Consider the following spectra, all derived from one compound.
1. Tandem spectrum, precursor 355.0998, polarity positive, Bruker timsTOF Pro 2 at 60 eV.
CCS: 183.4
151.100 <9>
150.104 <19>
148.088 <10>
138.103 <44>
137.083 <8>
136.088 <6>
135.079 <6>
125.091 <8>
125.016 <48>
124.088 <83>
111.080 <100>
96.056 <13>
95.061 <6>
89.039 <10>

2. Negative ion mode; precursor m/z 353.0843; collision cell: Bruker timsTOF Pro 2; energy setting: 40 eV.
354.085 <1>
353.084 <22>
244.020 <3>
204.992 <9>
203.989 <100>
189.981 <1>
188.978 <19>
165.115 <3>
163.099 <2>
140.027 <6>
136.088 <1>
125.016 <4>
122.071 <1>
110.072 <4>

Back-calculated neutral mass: 354.0925 from 355.0998 as [M+H]+; 354.0916 from 353.0843 as [M-H]-.
MolecularFormula: C15H19ClN4O2S. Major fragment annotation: from the [M-H]- precursor, 203.989 C7H7ClNO2S-; 188.978 C7H6ClO2S-; 125.016 C7H6Cl-; 110.072 C5H8N3-. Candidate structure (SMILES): c1(CC)nc2n(n1)CC(NS(=O)(=O)c1ccc(C)c(Cl)c1)CC2.
